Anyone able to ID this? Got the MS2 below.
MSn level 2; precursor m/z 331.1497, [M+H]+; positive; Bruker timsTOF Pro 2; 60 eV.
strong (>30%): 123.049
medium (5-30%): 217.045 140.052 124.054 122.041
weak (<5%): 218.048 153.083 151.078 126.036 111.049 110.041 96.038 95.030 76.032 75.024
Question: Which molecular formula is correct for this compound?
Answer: C15H23FN2O3S
Question: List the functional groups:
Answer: alcohol, aniline nitrogen, sulfonamide, benzene ring, aryl fluoride
Question: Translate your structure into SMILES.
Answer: CNS(=O)(=O)c1ccc(NCC2(C)CCCCC2O)c(F)c1
